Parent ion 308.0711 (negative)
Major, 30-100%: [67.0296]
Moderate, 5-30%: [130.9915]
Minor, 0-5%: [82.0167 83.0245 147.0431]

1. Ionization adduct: [M-H]-
2. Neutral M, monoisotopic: 309.0783
3. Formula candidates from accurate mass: C13H15N3O4S (+0.2 ppm), C13H21ClFNS2 (-1.4 ppm), C7H18Cl2FN5O3 (+4.2 ppm); 28 CHNOPSFCl formulas within 5 ppm
4. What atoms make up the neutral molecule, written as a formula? C13H15N3O4S
5. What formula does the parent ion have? C13H14N3O4S-
6. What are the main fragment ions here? 130.9915 C3H3N2O2S-, 67.0296 C3H3N2-
7. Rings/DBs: 8
8. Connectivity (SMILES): CC(C)(C(=O)O)c1ccc(NS(=O)(=O)c2cnc[nH]2)cc1
9. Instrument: Orbitrap ID-X
10. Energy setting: NCE 60%
